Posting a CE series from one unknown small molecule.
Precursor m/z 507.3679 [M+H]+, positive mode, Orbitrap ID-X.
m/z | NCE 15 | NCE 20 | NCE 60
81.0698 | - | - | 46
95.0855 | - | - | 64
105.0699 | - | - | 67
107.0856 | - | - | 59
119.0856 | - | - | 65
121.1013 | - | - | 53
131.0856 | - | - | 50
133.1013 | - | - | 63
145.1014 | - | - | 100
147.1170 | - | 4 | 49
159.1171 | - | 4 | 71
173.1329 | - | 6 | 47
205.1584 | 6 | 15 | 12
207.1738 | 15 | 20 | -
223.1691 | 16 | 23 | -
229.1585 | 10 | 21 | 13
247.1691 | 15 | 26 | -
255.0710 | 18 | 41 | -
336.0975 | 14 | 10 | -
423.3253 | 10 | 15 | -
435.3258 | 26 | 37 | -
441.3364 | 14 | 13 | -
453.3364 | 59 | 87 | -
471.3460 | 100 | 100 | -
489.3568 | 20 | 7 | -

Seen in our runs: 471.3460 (C30H47O4+) tops the low-energy scan, 145.1014 (C11H13+) tops the high-energy scan.
Q: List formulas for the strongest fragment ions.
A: 489.3568 C30H49O5+, 471.3460 C30H47O4+, 453.3364 C30H45O3+, 441.3364 C29H45O3+, 435.3258 C30H43O2+, 423.3253 C29H43O2+, 247.1691 C16H23O2+, 229.1585 C16H21O+
Q: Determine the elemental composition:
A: C30H50O6
Q: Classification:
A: Lipids and lipid-like molecules / Prenol lipids
Q: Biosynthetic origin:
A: Terpenoids > Triterpenoids > Oleanane triterpenoids
Q: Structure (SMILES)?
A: CC1(C)CC2C3=CCC4C5(C)CCC(O)C(C)(CO)C5CCC4(C)C3(C)CC(O)C2(CO)C(O)C1O
Q: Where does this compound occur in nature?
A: Gymnema sylvestre, Camellia sasanqua, Camellia oleifera and 3 more
